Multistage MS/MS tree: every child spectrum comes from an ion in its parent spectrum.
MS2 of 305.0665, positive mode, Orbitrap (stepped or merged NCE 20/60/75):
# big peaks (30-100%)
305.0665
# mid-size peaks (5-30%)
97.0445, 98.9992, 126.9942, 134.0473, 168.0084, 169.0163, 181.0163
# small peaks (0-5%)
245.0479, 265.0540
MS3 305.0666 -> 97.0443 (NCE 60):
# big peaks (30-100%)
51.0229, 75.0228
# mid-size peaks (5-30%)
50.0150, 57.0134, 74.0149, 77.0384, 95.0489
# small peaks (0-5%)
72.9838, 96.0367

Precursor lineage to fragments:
C13H13ClF3N2O+ -(C7H7ClF2N2O)-> C6H6F+
Fragmented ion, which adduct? [M+H]+
Write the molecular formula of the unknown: C13H12ClF3N2O
Proposed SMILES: FC(F)(F)C1CCN(c2nc3ccc(Cl)cc3o2)CC1
